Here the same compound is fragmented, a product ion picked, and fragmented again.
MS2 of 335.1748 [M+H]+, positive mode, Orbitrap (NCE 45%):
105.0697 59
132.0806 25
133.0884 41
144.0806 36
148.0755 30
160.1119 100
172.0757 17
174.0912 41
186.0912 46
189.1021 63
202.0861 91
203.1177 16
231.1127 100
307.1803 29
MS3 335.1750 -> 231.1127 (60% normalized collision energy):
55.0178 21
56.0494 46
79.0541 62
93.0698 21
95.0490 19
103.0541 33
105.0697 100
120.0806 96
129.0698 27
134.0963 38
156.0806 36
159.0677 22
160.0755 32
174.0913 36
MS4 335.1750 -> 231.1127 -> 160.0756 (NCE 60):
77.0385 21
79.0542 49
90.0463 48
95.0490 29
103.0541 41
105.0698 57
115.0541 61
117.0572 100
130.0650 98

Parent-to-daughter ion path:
C21H23N2O2+ -(C8H8)-> C13H15N2O2+ -(C3H5NO)-> C10H10NO+
Q: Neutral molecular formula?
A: C21H22N2O2
Q: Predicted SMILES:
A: Cc1ccc(N2C(=O)CC(N3CCc4ccccc4C3)C2=O)cc1C
